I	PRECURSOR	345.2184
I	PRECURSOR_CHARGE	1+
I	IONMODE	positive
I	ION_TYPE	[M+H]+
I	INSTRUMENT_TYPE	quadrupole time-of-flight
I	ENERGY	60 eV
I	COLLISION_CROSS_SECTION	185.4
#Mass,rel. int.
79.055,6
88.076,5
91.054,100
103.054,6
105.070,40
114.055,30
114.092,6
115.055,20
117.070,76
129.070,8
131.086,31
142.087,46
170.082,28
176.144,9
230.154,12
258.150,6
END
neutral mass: 344.2100
candidate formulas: C15H31F3N2OS (+0.6 ppm), C20H28N2O3 (+3.3 ppm), C20H28F4 (-4.6 ppm); 26 CHNOPSFCl formulas within 10 ppm
formula: C20H28N2O3
fragments: 170.082 C8H12NO3+; 142.087 C7H12NO2+; 131.086 C10H11+; 117.070 C9H9+; 115.055 C9H7+; 114.055 C5H8NO2+; 105.070 C8H9+; 91.054 C7H7+
smiles: O=C(CCC(=O)N1CCCC(c2ccccc2)CC1)N1CCOCC1
